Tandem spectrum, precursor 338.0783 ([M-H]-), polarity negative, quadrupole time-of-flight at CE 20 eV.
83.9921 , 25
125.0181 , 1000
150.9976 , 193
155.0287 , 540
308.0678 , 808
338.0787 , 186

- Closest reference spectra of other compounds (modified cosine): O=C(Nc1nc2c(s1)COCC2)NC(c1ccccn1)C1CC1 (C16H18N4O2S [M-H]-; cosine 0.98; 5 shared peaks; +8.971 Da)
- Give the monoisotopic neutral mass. 339.0853
- Candidate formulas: C9H14F5N3O5 (+0.6 ppm), C15H15F2N3O2S (+0.8 ppm), C10H19ClN5O4P (-2.2 ppm), C9H18Cl2F3N5O (+4.5 ppm), C12H17Cl2F2N5 (+7.9 ppm); 88 CHNOPSFCl formulas within 10 ppm
- Molecular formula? C15H15F2N3O2S
- For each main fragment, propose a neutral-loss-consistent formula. 308.0678 C14H12F2N3OS-; 155.0287 C6H7N2OS-; 150.9976 C6H3N2OS-; 125.0181 C5H5N2S-
- Elucidated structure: O=C(NCCc1cc(F)ccc1F)Nc1nc2c(s1)COCC2
